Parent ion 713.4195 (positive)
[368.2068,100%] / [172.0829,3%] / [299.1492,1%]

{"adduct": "[2M+Na]+", "neutral_mass": "345.2165", "formula": "C18H27N5O2", "precursor_ion": "C36H54N10NaO4+", "fragments": "368.2068 C18H27N5NaO2+", "rdbe": "8", "groups": "amide; tertiary amine; morpholine; pyrrolidine", "name": "4-{1-[(4,5-dicyclopropyl-4H-1,2,4-triazol-3-yl)methyl]pyrrolidine-2-carbonyl}morpholine", "smiles": "O=C(C1CCCN1Cc1nnc(C2CC2)n1C1CC1)N1CCOCC1", "instrument": "Bruker timsTOF Pro 2", "collision_energy": "60 eV", "ccs": "264.1"}
